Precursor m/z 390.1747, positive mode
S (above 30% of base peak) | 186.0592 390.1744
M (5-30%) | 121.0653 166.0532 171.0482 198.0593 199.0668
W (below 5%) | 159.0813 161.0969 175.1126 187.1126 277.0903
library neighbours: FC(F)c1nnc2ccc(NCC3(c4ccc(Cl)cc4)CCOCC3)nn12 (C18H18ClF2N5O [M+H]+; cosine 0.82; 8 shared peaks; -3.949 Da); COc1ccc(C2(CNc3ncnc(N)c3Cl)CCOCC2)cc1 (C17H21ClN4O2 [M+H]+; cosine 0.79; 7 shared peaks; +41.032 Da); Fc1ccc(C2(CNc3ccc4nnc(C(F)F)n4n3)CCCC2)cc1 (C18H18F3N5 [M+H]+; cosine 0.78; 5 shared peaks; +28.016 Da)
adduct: [M+H]+
neutral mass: 389.1663
formula: C19H21F2N5O2
fragments: 198.0593 C7H6F2N5+; 186.0592 C6H6F2N5+; 171.0482 C6H5F2N4+; 121.0653 C8H9O+
smiles: COc1ccc(C2(CNc3ccc4nnc(C(F)F)n4n3)CCOCC2)cc1
instrument: Bruker timsTOF Pro 2
collision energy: 40 eV
ccs: 191.2
